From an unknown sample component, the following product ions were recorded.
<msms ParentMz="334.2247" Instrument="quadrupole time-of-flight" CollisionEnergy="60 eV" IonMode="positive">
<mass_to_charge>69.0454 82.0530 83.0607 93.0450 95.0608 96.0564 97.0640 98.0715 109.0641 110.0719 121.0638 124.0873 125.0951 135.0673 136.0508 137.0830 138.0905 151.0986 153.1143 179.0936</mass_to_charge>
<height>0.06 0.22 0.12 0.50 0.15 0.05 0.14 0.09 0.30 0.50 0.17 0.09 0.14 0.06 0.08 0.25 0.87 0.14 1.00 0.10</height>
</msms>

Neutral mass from [M+H]+: 334.2247 - 1.0073 = 333.2174 Da.
Accurate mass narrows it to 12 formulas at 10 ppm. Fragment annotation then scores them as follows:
C14H28FN5O3 -0.6 ppm, 85%
C15H32N3O3P -2.1 ppm, 85%
C17H27N5O2 +2.8 ppm, 100%
C12H25F2N9 -8.0 ppm, 95%
Peak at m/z 179.0936: consistent with C8H11N4O+ from C17H27N5O2, impossible for C12H25F2N9.
Most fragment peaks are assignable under C17H27N5O2, so it is kept (+2.8 ppm, RDBE 7).
My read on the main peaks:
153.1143 C7H13N4+, loss of C10H15NO2
138.0905 C8H12NO+, loss of C9H16N4O
137.0830 C6H9N4+, loss of C11H19NO2
110.0719 C5H8N3+, loss of C12H20N2O2
109.0641 C7H9O+, loss of C10H19N5O
93.0450 C5H5N2+, loss of C12H23N3O2
82.0530 C4H6N2+, loss of C13H22N3O2
Fragments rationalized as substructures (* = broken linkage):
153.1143 *Nc1cc(C)nnc1N(C)C
110.0719 *Nc1cc(C)nnc1*
93.0450 *c1cc(C)nnc1*
All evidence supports C17H27N5O2 with the connectivity Cc1cc(NC(=O)NC(C2CC2)C2CCCCO2)c(N(C)C)nn1.
Exact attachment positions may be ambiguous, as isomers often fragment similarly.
